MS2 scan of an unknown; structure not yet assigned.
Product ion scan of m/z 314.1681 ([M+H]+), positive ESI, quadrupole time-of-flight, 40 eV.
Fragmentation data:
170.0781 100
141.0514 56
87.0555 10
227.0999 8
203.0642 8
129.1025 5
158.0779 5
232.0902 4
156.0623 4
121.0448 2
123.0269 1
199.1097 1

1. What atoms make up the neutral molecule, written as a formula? C15H21F2N3O2
2. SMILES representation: CC(C)N(CC(N)=O)CC(=O)NCCc1c(F)cccc1F
